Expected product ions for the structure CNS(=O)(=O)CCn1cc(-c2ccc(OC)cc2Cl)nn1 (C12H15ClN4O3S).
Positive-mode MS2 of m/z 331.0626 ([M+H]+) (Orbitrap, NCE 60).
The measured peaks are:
ion at 93.996, 100 | ion at 210.043, 28 | ion at 155.026, 26 | ion at 166.005, 22 | ion at 119.049, 20 | ion at 132.044, 17 | ion at 44.050, 16 | ion at 147.068, 14 | ion at 146.060, 11 | ion at 58.065, 9 | ion at 180.021, 8 | ion at 153.010, 8
